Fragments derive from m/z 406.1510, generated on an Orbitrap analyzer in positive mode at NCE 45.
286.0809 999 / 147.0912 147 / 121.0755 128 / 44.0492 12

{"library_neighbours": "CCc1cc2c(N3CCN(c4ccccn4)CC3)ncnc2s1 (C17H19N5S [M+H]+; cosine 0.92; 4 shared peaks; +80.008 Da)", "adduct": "[M+H]+", "formula": "C22H20FN5S", "name": "1-[5-(4-fluorophenyl)-6-methylthieno[2,3-d]pyrimidin-4-yl]-4-(pyridin-2-yl)piperazine", "smiles": "Cc1sc2ncnc(N3CCN(c4ccccn4)CC3)c2c1-c1ccc(F)cc1"}
